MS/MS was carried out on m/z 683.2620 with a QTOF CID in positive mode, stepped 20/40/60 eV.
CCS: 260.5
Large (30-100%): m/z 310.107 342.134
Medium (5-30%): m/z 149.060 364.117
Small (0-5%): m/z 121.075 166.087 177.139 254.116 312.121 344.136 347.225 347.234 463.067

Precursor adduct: [2M+H]+. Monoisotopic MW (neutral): 341.1263. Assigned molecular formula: C19H19NO5. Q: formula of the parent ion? C38H39N2O10+. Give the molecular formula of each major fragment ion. 342.134 C19H20NO5+, 310.107 C18H16NO4+, 149.060 C9H9O2+. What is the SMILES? C(=O)(OC)c1ccc(C)c(NC(=O)Cc2ccc3c(c2)OCCO3)c1.
